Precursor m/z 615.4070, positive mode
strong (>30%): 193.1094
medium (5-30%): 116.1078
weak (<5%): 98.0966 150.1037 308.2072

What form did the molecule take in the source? [2M+H]+
What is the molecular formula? C15H25N5O2
Fragment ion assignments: 193.1094 C9H13N4O+, 150.1037 C8H12N3+, 116.1078 C6H14NO+
Structure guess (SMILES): CC1(O)CCCN(C(=O)NCc2nnc3n2CCCCC3)C1
Proposed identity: 3-hydroxy-3-methyl-N-({5H,6H,7H,8H,9H-[1,2,4]triazolo[4,3-a]azepin-3-yl}methyl)piperidine-1-carboxamide
Which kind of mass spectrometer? Bruker timsTOF Pro 2
Which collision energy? 60 eV
CCS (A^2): 233.9
